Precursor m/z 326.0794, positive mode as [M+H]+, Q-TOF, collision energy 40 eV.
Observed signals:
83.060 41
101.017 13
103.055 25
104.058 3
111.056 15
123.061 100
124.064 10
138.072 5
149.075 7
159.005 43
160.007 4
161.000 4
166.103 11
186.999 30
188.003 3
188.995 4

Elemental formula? C14H16FN3OS2
Predicted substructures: amide, thioether, benzene ring, aryl fluoride
Enter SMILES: Cc1nnc(SC(C)C(=O)NCCc2ccc(F)cc2)s1
